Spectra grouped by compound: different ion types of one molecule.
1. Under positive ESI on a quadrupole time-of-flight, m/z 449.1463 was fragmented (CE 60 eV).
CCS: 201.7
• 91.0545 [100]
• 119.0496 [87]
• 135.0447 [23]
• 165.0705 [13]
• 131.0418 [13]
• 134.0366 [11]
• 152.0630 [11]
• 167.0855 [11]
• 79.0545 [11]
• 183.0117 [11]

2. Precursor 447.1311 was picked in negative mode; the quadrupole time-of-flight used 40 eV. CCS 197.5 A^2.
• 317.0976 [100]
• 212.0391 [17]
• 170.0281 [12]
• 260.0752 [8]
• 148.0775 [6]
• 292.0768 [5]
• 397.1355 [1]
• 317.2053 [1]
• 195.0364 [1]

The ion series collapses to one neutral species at 448.1390 from 449.1463 as [M+H]+; 448.1384 from 447.1311 as [M-H]-.
1. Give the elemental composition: C21H22F2N4O3S
2. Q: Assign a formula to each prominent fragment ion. from the [M+H]+ precursor, 131.0418 C5H5F2N2+; 119.0496 C8H7O+; 91.0545 C7H7+; 79.0545 C6H7+
3. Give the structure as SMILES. Cc1ccc(S(=O)(=O)NCc2ccccc2)cc1C(=O)N(C)Cc1nccn1C(F)F
